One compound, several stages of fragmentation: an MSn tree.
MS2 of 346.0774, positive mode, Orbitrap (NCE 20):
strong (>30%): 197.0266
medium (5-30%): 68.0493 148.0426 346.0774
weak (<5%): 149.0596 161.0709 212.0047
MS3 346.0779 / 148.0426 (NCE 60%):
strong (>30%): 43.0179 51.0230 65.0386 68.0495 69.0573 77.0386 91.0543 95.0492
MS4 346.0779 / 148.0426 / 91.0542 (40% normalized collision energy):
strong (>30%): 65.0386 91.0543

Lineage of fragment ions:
C14H20NO5S2+, minus C9H10O3S gives C5H10NO2S+
- Which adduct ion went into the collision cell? [M+H]+
- What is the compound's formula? C14H19NO5S2
- Structure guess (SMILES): CS(=O)(=O)C1CCN(S(=O)(=O)c2ccc3c(c2)CCCO3)C1
